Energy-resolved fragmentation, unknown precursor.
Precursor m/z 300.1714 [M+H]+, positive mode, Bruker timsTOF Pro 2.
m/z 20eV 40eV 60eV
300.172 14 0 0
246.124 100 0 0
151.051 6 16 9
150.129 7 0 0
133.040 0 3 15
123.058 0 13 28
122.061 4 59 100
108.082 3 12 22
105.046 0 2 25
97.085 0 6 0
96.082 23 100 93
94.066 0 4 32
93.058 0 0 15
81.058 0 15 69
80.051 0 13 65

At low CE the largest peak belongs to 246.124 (C13H16N3O2+); by high CE, 122.061 (C7H8NO+) is largest.
Q: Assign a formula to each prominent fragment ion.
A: 246.124 C13H16N3O2+, 151.051 C7H7N2O2+, 133.040 C7H5N2O+, 123.058 C6H7N2O+, 122.061 C7H8NO+, 108.082 C7H10N+, 105.046 C6H5N2+, 96.082 C6H10N+
Q: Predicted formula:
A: C17H21N3O2
Q: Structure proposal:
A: Cc1ccn(C)c1C(=O)NCc1ccnc(OCC2CC2)c1
